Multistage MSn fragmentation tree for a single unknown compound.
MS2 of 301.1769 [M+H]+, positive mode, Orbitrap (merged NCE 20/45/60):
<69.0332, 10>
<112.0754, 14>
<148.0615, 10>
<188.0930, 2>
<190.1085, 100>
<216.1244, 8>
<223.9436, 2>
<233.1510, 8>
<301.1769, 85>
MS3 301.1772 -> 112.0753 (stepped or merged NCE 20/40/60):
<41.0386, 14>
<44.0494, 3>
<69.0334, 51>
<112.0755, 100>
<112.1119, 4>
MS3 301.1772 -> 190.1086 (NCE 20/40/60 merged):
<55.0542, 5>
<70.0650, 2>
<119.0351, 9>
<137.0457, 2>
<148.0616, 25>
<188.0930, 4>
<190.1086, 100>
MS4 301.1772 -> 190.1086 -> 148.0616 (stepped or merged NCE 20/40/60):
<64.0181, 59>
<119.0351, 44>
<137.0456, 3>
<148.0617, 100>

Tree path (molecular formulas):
C15H21N6O+ -(C9H11N5)-> C6H10NO+
C15H21N6O+ -(C6H9NO)-> C9H12N5+ -(C3H6)-> C6H6N5+
Q: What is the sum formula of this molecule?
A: C15H20N6O
Q: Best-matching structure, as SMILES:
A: O=C(NCCn1ncc2c(N3CCCC3)ncnc21)C1CC1
